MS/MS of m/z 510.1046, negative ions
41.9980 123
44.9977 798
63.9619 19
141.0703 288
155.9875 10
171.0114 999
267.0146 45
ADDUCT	[M+HCOO]-
CANDIDATE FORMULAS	C20H24ClN5O2S2 (+0.9 ppm), C25H23NO4S2 (-1.0 ppm), C23H17F2N5O2S (-1.5 ppm), C12H19F4N7O6S (+2.2 ppm), C18H21F2NO11 (-4.0 ppm); 171 CHNOPSFCl formulas within 5 ppm
FORMULA	C25H23NO4S2
FRAGMENTS	171.0114 C7H7O3S-, 141.0703 C11H9-, 41.9980 CNO-
SMILES	COc1ccc(S(=O)(=O)C(CNC(=O)Cc2cccc3ccccc23)c2cccs2)cc1
INSTRUMENT	Orbitrap ID-X
COLLISION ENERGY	60% (normalized)
